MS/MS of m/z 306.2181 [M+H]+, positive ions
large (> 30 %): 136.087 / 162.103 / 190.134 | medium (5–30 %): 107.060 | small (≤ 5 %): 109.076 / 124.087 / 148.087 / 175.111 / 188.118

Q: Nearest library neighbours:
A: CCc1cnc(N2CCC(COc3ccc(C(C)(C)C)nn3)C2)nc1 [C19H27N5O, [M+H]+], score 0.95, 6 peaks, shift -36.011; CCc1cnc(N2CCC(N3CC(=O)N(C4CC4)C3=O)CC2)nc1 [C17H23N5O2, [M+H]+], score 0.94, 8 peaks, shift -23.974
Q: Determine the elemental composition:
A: C17H27N3O2
Q: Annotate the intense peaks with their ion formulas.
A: 190.134 C11H16N3+; 188.118 C11H14N3+; 162.103 C9H12N3+; 136.087 C7H10N3+; 107.060 C6H7N2+
Q: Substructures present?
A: piperidine, pyrimidine
Q: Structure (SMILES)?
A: Cc1cc(C)nc(N2CCC(OCC3CCCCO3)CC2)n1
Q: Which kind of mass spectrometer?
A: Bruker timsTOF Pro 2
Q: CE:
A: 40 eV
Q: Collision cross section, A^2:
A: 173.4
